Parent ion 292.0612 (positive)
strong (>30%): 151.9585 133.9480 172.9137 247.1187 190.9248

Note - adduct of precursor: [M+Na]+
Which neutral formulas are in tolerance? C10H17F2NOS2 (+0.1 ppm), C12H15NO4S (-0.7 ppm), C7H16ClN5O2S (+2.4 ppm), C11H13FN3O2P (-3.6 ppm), C9H16FNO5S (-5.0 ppm); 11 CHNOPSFCl formulas within 5 ppm
Predicted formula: C12H15NO4S
Instrument: Orbitrap ID-X
Which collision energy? NCE 30%
